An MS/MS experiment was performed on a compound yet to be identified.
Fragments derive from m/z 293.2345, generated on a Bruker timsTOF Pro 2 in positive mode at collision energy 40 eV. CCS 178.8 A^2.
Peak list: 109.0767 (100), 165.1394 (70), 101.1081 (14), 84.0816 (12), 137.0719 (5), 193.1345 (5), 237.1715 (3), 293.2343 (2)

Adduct [M+H]+ -> M = 293.2345 - 1.0073 = 292.2272 Da
At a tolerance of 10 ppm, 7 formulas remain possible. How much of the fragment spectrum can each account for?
C13H29FN4O2 -0.8 ppm, 13%
C16H28N4O +3.1 ppm, 100%
C9H25FN10 +8.4 ppm, 50%
The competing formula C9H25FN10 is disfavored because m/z 137.0719, explained by C16H28N4O as C7H9N2O+, is not a subformula ion of it.
Note: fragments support C16H28N4O best. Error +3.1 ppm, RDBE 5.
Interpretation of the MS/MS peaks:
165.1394 C10H17N2+, loss of C6H12N2O
137.0719 C7H9N2O+, loss of C9H20N2
109.0767 C6H9N2+, loss of C10H20N2O
101.1081 C5H13N2+, loss of C11H16N2O
84.0816 C5H10N+, loss of C11H19N3O
Suggested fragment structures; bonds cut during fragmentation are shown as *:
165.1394 *Cc1c(C)nn(CC(C)C)c1C
137.0719 *C(=O)Cc1c(C)nn(*)c1C
101.1081 *N1CCC(CN)C1
Solution: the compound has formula C16H28N4O and SMILES Cc1nn(CC(C)C)c(C)c1CC(=O)N1CCC(CN)C1.
